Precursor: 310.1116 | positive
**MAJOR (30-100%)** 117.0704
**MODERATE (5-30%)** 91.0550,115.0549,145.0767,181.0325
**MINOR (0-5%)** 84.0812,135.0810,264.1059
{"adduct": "[M+H]+", "neutral_mass": "309.1035", "formula": "C15H19NO4S", "fragments": "181.0325 C9H9O2S+, 117.0704 C9H9+, 115.0549 C9H7+, 91.0550 C7H7+", "diagnostic_ions": "91.0550 = benzyl/tropylium", "smiles": "CC1CCN(S(=O)(=O)c2ccc3c(c2)CCC3)C1C(=O)O", "name": "1-(2,3-dihydro-1H-indene-5-sulfonyl)-3-methylpyrrolidine-2-carboxylic acid", "instrument": "Bruker timsTOF Pro 2", "collision_energy": "40 eV", "ccs": "167.1"}
